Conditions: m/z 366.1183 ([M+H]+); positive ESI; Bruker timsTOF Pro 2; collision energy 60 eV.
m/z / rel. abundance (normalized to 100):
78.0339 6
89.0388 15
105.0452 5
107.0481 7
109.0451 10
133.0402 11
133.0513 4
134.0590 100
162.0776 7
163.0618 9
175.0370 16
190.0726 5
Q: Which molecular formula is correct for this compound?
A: C16H14F3N5O2
Q: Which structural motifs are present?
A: amide; benzene ring; pyridine; trifluoromethyl
Q: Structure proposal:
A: CN(Cc1ccc(OC(F)(F)F)cc1)C(=O)c1cnc2c(c1)nnn2C
Q: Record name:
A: N,3-dimethyl-N-{[4-(trifluoromethoxy)phenyl]methyl}-3H-[1,2,3]triazolo[4,5-b]pyridine-6-carboxamide
